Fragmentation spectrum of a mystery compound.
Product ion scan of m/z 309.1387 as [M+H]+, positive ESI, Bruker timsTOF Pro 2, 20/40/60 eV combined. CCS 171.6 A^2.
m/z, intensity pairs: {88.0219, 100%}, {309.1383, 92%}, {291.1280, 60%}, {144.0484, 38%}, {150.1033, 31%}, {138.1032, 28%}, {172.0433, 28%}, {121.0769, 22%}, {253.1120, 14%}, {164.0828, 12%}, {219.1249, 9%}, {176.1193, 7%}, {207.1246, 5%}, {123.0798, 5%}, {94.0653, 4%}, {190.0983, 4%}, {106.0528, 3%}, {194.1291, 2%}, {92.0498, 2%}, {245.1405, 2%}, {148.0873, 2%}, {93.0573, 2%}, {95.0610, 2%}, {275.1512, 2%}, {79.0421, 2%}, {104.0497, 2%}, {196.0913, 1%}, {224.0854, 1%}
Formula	C14H20N4O2S
Smiles	CCC(=O)N1CSCC1C(=O)Nc1cccc(N(C)C)n1
